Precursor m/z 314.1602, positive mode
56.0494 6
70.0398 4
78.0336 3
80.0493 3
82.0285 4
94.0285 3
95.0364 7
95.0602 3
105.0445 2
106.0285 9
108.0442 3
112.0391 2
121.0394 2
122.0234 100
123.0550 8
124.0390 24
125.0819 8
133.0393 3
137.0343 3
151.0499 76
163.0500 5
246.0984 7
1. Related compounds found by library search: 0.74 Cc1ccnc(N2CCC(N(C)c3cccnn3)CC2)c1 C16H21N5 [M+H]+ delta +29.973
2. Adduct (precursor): [M+H]+
3. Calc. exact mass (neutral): 313.1539
4. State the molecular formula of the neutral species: C16H19N5O2
5. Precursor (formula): C16H20N5O2+
6. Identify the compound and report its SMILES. O=C(c1ccc(OC2CCCC2)nc1)N1CC(n2nccn2)C1
7. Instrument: Orbitrap ID-X
8. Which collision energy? NCE 60%
